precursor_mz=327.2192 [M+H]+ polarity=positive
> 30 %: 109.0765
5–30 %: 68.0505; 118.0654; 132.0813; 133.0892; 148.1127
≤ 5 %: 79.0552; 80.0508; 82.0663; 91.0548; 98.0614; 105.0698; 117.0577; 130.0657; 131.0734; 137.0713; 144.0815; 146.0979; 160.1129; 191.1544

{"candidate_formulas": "C19H26N4O (+3.9 ppm), C15H32ClFN2O2 (-5.2 ppm), C18H30O5 (+8.0 ppm), C16H32F2O2S (+8.6 ppm); 19 CHNOPSFCl formulas within 10 ppm", "formula": "C19H26N4O", "fragments": "148.1127 C10H14N+, 133.0892 C9H11N+, 109.0765 C6H9N2+", "smiles": "Cc1cccc(N2CCN(C(=O)Cc3c(C)n[nH]c3C)CC2)c1C", "instrument": "Bruker timsTOF Pro 2", "collision_energy": "60 eV", "ccs": "195.7"}
